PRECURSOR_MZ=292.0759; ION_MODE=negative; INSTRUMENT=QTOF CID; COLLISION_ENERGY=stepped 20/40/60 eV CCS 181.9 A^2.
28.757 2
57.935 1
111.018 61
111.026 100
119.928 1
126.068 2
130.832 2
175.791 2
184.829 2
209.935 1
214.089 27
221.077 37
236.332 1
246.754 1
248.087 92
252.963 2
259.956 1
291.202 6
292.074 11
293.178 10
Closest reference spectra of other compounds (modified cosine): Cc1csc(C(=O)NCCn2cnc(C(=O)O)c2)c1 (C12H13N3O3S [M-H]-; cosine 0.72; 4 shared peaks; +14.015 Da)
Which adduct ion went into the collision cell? [M-H]-
State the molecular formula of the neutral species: C13H15N3O3S
Main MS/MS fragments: 248.087 C12H14N3OS-; 111.026 C6H7S-
Which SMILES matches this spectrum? CCc1ccc(C(=O)NCCn2cnc(C(=O)O)c2)s1
Proper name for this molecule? 1-{2-[(5-ethylthiophen-2-yl)formamido]ethyl}-1H-imidazole-4-carboxylic acid
